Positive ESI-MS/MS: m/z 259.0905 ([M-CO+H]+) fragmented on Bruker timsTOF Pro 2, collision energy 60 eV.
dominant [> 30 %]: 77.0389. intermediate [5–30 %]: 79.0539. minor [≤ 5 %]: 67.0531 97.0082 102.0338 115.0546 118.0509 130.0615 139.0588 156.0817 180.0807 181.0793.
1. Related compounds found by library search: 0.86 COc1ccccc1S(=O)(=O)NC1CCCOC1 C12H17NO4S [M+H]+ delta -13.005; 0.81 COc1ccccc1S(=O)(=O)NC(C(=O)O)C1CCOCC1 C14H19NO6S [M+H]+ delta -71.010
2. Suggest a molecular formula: C15H14N2O2S
3. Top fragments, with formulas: 79.0539 C6H7+; 77.0389 C6H5+
4. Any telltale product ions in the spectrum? 77.0389 = phenyl
5. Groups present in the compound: amide, nitrile, benzene ring, thiophene
6. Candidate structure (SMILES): Cc1sc(NC(=O)COc2ccccc2)c(C#N)c1C
